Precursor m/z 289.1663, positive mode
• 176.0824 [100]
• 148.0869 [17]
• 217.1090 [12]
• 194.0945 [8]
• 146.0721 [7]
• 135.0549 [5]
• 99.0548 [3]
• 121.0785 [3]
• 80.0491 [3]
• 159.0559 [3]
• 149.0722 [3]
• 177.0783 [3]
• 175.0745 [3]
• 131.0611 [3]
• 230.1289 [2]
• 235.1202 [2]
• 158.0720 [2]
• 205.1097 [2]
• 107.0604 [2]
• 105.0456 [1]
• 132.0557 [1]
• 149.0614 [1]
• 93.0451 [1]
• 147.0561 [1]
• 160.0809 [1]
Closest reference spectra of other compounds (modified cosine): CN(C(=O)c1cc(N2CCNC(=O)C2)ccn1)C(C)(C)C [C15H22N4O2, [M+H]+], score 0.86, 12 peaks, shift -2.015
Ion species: [M+H]+
Suggest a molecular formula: C15H20N4O2
Double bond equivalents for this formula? 8
Identify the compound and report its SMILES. C=C(C)CN(C)C(=O)c1cc(N2CCNC(=O)C2)ccn1
Instrument: Bruker timsTOF Pro 2
CE: 40 eV
CCS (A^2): 167.2
